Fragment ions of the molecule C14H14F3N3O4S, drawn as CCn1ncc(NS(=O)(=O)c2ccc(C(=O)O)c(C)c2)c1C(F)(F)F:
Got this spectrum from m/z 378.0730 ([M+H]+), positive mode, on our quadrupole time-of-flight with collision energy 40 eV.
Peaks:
m/z 332.031 (38%) / 202.078 (60%) / 183.011 (56%) / 178.059 (28%) / 164.043 (100%) / 152.056 (19%) / 150.028 (18%) / 144.037 (19%) / 135.044 (33%) / 128.026 (35%) / 124.033 (60%) / 118.042 (37%).
CCS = 184.0
